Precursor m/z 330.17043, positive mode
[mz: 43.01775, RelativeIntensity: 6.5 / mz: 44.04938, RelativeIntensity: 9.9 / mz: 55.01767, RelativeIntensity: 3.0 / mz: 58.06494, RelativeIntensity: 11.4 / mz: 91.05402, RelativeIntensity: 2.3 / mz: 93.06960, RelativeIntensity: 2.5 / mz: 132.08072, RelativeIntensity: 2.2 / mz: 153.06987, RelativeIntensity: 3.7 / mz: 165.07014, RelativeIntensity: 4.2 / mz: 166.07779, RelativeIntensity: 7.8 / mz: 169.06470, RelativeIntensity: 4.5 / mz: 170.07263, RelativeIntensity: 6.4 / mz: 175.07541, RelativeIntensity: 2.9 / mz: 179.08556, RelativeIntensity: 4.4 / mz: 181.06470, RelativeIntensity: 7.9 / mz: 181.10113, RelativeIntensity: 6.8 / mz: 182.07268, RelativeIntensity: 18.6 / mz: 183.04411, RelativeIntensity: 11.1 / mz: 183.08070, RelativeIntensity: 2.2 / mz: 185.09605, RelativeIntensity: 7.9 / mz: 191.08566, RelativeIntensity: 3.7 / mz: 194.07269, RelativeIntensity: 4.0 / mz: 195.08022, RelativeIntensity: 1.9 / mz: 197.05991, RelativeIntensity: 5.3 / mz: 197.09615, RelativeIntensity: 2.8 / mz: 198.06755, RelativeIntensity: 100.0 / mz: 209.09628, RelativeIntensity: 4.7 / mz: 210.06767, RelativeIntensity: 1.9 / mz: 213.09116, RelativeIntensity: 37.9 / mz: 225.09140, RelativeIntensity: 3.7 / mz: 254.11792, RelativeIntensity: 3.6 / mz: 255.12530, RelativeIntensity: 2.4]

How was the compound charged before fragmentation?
[M+H]+
Identify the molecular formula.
C19H23NO4
Major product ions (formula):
213.09116 C14H13O2+, 198.06755 C13H10O2+, 185.09605 C13H13O+, 183.04411 C12H7O2+, 182.07268 C13H10O+, 181.06470 C13H9O+, 58.06494 C3H8N+, 44.04938 C2H6N+
Going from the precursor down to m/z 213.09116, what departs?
C5H11NO2
Molecule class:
Amaryllidaceae alkaloids
Biosynthetic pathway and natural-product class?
Alkaloids > Tyrosine alkaloids > Amarylidaceae alkaloids
Identify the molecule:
O-Acetylgalanthamine
Q: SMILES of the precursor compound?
C1=CC23CCN(C)Cc4ccc(OC)c(c42)OC3CC1OC(C)=O
Instrument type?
Orbitrap ID-X
CE:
NCE 60
